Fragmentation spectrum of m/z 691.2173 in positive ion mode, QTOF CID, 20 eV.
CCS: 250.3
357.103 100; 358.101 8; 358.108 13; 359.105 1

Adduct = [2M+Na]+
Formula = C17H16F2N2O3
